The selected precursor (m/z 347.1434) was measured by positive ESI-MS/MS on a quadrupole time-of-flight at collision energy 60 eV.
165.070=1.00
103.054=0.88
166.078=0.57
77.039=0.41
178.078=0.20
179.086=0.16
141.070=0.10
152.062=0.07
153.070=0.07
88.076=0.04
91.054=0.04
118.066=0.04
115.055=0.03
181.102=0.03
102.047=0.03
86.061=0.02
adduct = [M+H]+
formula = C18H22N2O3S
fragments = 178.078 C14H10+, 166.078 C13H10+, 165.070 C13H9+, 103.054 C8H7+, 77.039 C6H5+
smiles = O=S(=O)(NCC(c1ccccc1)c1ccccc1)N1CCOCC1
